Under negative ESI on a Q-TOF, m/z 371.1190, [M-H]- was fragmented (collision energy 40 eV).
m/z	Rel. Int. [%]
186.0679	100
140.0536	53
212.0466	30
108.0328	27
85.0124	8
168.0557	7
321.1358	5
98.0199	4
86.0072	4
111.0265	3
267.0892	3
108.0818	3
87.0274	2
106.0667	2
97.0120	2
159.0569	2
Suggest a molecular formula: C18H20N4O3S. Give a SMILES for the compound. O=C(Nc1ccc(Oc2cccnc2)nc1)N1CCC2CCC(C1)S2=O. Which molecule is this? 9-oxo-N-[6-(pyridin-3-yloxy)pyridin-3-yl]-9lambda4-thia-3-azabicyclo[4.2.1]nonane-3-carboxamide.
